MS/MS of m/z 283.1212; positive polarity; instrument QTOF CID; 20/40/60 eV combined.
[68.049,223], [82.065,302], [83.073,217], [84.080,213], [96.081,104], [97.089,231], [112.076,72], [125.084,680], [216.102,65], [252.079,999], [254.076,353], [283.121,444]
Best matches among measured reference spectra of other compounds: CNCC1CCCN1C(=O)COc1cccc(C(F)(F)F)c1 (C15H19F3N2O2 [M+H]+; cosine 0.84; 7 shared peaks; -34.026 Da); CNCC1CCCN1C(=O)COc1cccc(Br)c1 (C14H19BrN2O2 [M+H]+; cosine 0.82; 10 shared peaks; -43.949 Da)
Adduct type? [M+H]+
Determine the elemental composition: C14H19ClN2O2
Compound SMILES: N1(C(=O)COc2ccccc2Cl)CCCC1CNC
